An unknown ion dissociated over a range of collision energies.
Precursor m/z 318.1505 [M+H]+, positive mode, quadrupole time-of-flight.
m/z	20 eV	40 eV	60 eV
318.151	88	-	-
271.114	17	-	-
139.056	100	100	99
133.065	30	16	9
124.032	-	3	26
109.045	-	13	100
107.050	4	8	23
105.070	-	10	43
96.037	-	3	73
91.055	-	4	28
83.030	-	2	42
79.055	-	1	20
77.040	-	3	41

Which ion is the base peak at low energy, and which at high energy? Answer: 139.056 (C8H8FO+) and 109.045 (C7H6F+), respectively.
Q: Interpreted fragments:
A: 271.114 C17H16FO2+; 139.056 C8H8FO+; 124.032 C7H5FO+; 109.045 C7H6F+; 105.070 C8H9+; 96.037 C6H5F+; 83.030 C5H4F+
Q: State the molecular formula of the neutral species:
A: C18H20FNO3
Q: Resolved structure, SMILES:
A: c12ccccc1CC(CO)(NCc1cccc(OC)c1F)CO2
Q: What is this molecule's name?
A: (3-{[(2-fluoro-3-methoxyphenyl)methyl]amino}-3,4-dihydro-2H-1-benzopyran-3-yl)methanol
